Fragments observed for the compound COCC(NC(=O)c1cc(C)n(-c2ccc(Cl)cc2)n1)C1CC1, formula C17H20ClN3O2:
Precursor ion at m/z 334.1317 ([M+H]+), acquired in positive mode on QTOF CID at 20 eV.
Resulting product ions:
mz 99.0818 | y 5;
mz 218.0490 | y 2;
mz 219.0325 | y 100;
mz 236.0592 | y 61;
mz 237.0582 | y 8;
mz 302.1064 | y 14;
mz 334.1331 | y 22
